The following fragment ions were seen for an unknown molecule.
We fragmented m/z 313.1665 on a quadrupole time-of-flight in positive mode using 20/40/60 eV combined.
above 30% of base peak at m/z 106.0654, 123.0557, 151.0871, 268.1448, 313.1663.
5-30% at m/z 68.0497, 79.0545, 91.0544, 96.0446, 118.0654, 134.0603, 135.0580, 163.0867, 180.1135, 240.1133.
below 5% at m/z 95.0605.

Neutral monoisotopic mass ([M+H]+): 313.1665 - 1.0073 = 312.1592 Da
The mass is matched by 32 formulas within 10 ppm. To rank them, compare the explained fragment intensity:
C17H20N4O2 +1.9 ppm, 99%
C10H17FN10O +6.9 ppm, 87%
C14H21FN4O3 -1.7 ppm, 85%
C14H24N4O2S -8.9 ppm, 85%
Since C17H20N4O2 explains more fragment intensity than any rival, it was chosen (+1.9 ppm, RDBE 10).
Fragment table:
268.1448 C16H18N3O+, loss of formamide (or NH3 + CO) (CH3NO)
151.0871 C8H11N2O+, loss of C9H10N2O
123.0557 C6H7N2O+, loss of C11H14N2O
106.0654 C7H8N+, loss of C10H13N3O2
91.0544 C7H7+, loss of C10H14N4O2; benzyl/tropylium
Fragment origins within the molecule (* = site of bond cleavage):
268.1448 *C(c1ccccc1)N1CCc2ncnc(OCC)c2C1
123.0557 *c1ncnc(OCC)c1*
91.0544 *C(*)c1ccccc1
Solution: 2-{4-ethoxy-5H,6H,7H,8H-pyrido[4,3-d]pyrimidin-6-yl}-2-phenylacetamide (C17H20N4O2), SMILES CCOc1ncnc2c1CN(C(C(N)=O)c1ccccc1)CC2.
